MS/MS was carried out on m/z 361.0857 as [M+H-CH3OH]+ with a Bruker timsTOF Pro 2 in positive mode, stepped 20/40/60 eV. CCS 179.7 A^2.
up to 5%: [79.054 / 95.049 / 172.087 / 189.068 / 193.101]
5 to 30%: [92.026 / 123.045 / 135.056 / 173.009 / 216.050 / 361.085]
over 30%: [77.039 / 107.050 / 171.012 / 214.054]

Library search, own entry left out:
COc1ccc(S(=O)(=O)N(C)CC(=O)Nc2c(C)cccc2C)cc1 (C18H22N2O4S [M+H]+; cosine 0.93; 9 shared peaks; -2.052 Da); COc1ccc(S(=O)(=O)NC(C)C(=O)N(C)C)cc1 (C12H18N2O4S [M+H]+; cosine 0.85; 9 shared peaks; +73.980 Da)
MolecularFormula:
C18H20N2O6S
Is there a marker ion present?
77.039 = phenyl
Connectivity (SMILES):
COC(=O)c1ccccc1NC(=O)CN(C)S(=O)(=O)c1ccc(OC)cc1
Proper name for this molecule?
methyl 2-[2-(N-methyl-4-methoxybenzenesulfonamido)acetamido]benzoate
